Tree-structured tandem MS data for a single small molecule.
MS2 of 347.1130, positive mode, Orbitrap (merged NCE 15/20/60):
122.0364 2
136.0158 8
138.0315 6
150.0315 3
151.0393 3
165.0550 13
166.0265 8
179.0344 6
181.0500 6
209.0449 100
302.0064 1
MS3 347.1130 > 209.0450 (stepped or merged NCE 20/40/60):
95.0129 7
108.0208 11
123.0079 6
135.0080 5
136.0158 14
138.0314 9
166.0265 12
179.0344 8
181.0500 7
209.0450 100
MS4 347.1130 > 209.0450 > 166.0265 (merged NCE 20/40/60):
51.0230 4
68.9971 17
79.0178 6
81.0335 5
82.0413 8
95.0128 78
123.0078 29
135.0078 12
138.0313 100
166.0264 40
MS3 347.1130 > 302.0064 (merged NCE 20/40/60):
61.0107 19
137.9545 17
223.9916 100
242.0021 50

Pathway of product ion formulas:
C18H19O7+ -(C8H10O2)-> C10H9O5+ -(C2H3O)-> C8H6O4+
{"adduct": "[M+H]+", "formula": "C18H18O7", "class": "Benzene and substituted derivatives / Benzophenones", "smiles": "COC(=O)c1cc(O)cc(OC)c1C(=O)c1c(O)cc(C)cc1OC", "name": "Monomethylsulochrin"}
